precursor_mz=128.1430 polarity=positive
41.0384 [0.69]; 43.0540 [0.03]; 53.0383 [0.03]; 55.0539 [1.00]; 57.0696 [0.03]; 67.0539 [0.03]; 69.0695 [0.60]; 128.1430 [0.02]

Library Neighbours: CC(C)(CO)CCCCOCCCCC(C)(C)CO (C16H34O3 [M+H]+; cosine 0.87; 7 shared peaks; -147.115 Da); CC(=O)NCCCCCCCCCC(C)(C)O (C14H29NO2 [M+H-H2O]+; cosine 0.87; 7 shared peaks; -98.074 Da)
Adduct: [M+H]+
Formula: C8H17N
Fragments: 69.0695 C5H9+, 55.0539 C4H7+, 53.0383 C4H5+, 43.0540 C3H7+, 41.0384 C3H5+
Groups: secondary amine; piperidine
Name: (S)-2-Propylpiperidine
Smiles: CCCC1CCCCN1
Instrument: Orbitrap ID-X
Collision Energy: 60% (normalized)
